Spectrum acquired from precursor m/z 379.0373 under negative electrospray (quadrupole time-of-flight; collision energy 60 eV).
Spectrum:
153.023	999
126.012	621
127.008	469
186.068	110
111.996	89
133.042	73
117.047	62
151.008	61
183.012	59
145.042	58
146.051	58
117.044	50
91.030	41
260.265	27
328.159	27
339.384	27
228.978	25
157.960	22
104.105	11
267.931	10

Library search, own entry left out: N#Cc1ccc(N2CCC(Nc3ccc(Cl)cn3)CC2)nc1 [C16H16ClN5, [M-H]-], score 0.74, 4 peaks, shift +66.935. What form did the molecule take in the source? [M-H]-. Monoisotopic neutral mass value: 380.0443. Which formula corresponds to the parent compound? C16H14Cl2N4O3. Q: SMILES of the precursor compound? O=C(O)c1ccc(C(=O)N2CCN(c3ncc(Cl)cc3Cl)CC2)cn1.
